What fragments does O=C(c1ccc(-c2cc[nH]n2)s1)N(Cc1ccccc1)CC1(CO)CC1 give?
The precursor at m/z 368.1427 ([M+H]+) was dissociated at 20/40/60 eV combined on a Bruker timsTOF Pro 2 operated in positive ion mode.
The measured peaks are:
<91.0546, 0.47>, <105.0453, 0.08>, <121.0110, 0.11>, <122.0064, 0.05>, <149.0172, 0.06>, <174.1283, 0.04>, <177.0119, 1.00>, <241.0798, 0.14>, <260.0857, 0.03>, <284.0854, 0.09>, <350.1323, 0.40>, <368.1430, 0.06>.
